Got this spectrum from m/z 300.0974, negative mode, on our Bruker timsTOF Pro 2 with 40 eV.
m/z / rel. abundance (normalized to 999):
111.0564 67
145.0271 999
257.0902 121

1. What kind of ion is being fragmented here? [M-H]-
2. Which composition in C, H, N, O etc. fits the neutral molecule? C13H14F3N3O2
3. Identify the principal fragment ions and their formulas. 257.0902 C12H12F3N2O-; 145.0271 C7H4F3-; 111.0564 C5H7N2O-
4. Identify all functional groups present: amide, urea, benzene ring, pyrrolidine, trifluoromethyl
5. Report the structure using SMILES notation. NC(=O)N1CCC(NC(=O)c2cccc(C(F)(F)F)c2)C1
